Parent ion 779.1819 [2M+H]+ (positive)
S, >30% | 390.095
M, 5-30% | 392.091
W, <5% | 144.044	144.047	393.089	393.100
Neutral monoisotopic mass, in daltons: 389.0868
Which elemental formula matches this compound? C18H19N3O3S2
Notes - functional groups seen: amide, sulfonamide, benzene ring, indole, piperazine, thiophene
What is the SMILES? Cc1ccc(S(=O)(=O)N2CCN(C(=O)c3c[nH]c4ccccc34)CC2)s1
MS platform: Bruker timsTOF Pro 2
CE: 20 eV
CCS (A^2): 274.2
